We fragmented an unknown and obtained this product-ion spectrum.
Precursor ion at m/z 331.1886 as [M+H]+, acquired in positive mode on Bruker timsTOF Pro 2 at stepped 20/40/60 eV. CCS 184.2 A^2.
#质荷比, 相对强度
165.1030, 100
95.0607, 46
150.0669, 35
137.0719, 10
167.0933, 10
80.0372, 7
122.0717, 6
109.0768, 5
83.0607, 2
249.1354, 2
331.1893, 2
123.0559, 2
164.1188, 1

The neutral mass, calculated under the [M+H]+ assumption, is 331.1886 - 1.0073 = 330.1813 Da.
formula_candidates=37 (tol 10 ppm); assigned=C16H22N6O2; error=+2.7 ppm; rdbe=9
Given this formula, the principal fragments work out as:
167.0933 C7H11N4O+, loss of C9H12N2O
165.1030 C9H13N2O+, loss of C7H10N4O
150.0669 C7H8N3O+, loss of C9H15N3O
137.0719 C7H9N2O+, loss of C9H14N4O
122.0717 C6H8N3+, loss of C10H15N3O2
95.0607 C5H7N2+, loss of C11H16N4O2
80.0372 C4H4N2+, loss of C12H19N4O2
Give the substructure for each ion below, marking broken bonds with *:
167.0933 *NC(=O)c1cnc(N(C)C)cn1
165.1030 *C1CCCOC1c1cnn(C)c1
150.0669 *C(=O)c1cnc(N(C)C)cn1
137.0719 *CCOC(*)c1cnn(C)c1
Pretty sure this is c1(N(C)C)cnc(C(=O)NC2CCCOC2c2cnn(C)c2)cn1 - formula checks out as C16H22N6O2.
